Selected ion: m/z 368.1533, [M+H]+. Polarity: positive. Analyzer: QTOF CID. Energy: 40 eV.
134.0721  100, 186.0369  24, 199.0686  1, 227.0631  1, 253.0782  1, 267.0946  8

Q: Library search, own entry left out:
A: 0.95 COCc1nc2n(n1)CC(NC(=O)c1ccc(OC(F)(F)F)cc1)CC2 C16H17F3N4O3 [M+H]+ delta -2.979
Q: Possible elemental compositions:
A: C16H19F2N5O3 (+1.2 ppm), C13H23ClF5N3O (+2.8 ppm), C19H18FN5O2 (+4.3 ppm); 74 CHNOPSFCl formulas within 10 ppm
Q: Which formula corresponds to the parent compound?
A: C16H19F2N5O3
Q: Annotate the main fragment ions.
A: 186.0369 C8H6F2NO2+
Q: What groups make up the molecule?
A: amide; methoxy; pyridine
Q: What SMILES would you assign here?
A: COCc1nc2n(n1)CC(NC(=O)c1ccc(OCC(F)F)nc1)CC2
